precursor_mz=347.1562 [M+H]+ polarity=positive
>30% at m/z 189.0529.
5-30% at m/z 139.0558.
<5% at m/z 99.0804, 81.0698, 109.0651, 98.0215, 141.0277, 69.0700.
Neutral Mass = 346.1504
Formula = C16H21F3N2O3
Smiles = COc1ccc(C(NC(=O)NC2(C)CCOCC2)C(F)(F)F)cc1
Instrument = Bruker timsTOF Pro 2
Collision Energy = 40 eV
Ccs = 173.1
